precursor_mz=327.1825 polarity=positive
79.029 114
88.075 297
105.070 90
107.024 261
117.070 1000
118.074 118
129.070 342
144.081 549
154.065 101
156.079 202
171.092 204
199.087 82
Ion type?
[M+H]+
Best-fit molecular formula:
C18H22N4O2
Rings/DBs:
10
Identify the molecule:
2-methyl-5-{[2-(4-methylphenyl)-2-(morpholin-4-yl)ethyl]amino}-1,3-oxazole-4-carbonitrile
Write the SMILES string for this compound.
Cc1ccc(C(CNc2oc(C)nc2C#N)N2CCOCC2)cc1
Which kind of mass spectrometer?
Bruker timsTOF Pro 2
Energy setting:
40 eV
CCS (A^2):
179.3
